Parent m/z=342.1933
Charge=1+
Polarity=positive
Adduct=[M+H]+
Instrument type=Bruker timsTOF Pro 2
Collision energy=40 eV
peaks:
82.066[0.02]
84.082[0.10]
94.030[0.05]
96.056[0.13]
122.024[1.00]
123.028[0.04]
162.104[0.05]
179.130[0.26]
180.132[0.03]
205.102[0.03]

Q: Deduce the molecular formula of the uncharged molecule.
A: C18H23N5O2
Q: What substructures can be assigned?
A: amide, aniline nitrogen, pyridine, piperidine
Q: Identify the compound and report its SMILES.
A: n1cccc(NC2CCN(C(=O)c3ccc(OC(C)C)nc3)CC2)n1
